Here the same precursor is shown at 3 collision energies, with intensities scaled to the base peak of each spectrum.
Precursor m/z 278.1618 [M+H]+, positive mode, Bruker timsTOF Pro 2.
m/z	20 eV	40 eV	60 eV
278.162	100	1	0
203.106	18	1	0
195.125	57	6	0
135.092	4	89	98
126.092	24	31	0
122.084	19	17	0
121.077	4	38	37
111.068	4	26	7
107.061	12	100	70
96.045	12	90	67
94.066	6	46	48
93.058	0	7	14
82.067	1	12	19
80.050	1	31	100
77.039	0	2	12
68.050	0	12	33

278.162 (C13H20N5O2+) is most intense at low collision energy but is overtaken by 80.050 (C5H6N+) at high collision energy.
{"fragments": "195.125 C9H15N4O+, 135.092 C8H11N2+, 122.084 C7H10N2+, 121.077 C7H9N2+, 107.061 C6H7N2+, 96.045 C5H6NO+, 94.066 C6H8N+, 93.058 C6H7N+", "formula": "C13H19N5O2", "smiles": "COC1CN(Cc2cc(C)no2)CC1c1cn(C)nn1"}
